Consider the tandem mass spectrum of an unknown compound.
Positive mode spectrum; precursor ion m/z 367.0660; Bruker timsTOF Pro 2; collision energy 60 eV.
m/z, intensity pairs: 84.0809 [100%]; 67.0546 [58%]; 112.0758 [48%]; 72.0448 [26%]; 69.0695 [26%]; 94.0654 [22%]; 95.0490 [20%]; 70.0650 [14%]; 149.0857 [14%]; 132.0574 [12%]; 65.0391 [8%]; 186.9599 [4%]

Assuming [M+H]+, subtracting the adduct gives 367.0660 - 1.0073 = 366.0587 Da for the neutral.
Elemental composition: C16H19BrN2O3, +2.2 ppm, RDBE 8.
Fragment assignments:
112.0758 C6H10NO+, loss of C10H10BrNO2
84.0809 C5H10N+, loss of C11H10BrNO3
72.0448 C3H6NO+, loss of C13H14BrNO2
69.0695 C5H9+, loss of C11H11BrN2O3
67.0546 C5H7+, loss of C11H13BrN2O3
It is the C16H19BrN2O3 compound drawn as O=C1CCCCC(C(=O)N2CCOc3ccc(Br)cc3C2)N1.
